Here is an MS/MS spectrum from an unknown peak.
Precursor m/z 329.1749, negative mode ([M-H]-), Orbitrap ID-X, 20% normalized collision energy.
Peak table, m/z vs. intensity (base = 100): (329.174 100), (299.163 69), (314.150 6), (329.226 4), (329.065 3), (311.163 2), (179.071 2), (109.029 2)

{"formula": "C20H26O4", "groups": "phenol; alcohol; methoxy; benzene ring", "name": "1-(4-hydroxy-3-methoxyphenyl)-7-phenylheptane-3,5-diol", "smiles": "COc1cc(CCC(O)CC(O)CCc2ccccc2)ccc1O"}
